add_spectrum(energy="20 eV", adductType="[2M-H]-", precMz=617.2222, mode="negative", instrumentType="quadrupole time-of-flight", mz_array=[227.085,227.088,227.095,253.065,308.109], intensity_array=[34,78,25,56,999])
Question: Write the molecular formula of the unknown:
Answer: C14H19N3O3S
Question: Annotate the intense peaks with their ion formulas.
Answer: 253.065 C11H13N2O3S-; 227.085 C10H15N2O2S-
Question: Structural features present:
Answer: sulfonamide, urea, benzene ring, alkyne
Question: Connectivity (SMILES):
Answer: O=S(=O)(NCCNC(=O)NCC#C)c1cc(C)ccc1C
